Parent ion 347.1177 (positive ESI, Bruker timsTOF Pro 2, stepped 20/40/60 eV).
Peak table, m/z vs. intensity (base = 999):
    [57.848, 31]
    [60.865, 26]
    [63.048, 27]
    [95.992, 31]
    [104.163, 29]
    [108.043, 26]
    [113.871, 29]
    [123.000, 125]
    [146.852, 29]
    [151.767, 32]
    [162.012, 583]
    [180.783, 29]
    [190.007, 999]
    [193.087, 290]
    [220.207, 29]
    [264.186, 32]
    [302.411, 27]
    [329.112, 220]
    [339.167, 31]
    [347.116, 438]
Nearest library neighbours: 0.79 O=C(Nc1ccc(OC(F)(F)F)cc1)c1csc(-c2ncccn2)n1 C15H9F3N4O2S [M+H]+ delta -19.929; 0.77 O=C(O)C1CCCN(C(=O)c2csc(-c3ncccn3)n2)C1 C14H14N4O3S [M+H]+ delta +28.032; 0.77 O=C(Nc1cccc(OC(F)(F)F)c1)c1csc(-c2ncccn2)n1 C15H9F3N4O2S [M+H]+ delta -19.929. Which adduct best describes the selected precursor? [M+H]+. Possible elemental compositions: C10H17F3N4O6 (+1.2 ppm), C16H18N4O3S (+1.3 ppm), C14H20FN2O5P (+3.0 ppm), C11H25Cl2N4O2P (+3.5 ppm), C14H23ClF3O2P (+8.1 ppm); 90 CHNOPSFCl formulas within 10 ppm. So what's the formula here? C16H18N4O3S. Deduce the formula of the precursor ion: C16H19N4O3S+. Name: 3-{1-[2-(pyrimidin-2-yl)-1,3-thiazole-4-carbonyl]piperidin-3-yl}propanoic acid. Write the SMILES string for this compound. c1(-c2ncccn2)nc(C(=O)N2CCCC(CCC(=O)O)C2)cs1.
